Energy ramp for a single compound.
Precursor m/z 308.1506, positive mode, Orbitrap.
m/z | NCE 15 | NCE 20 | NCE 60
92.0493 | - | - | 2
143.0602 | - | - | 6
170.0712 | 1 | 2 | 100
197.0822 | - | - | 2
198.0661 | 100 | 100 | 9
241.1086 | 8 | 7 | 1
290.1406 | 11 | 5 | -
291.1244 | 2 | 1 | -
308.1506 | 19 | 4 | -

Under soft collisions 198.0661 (C11H8N3O+) leads; under hard collisions 170.0712 (C10H8N3+) leads.
adduct	[M+H]+
formula	C17H17N5O
smiles	O=C(NCCn1cccc1)c1cccc(Nc2ncccn2)c1
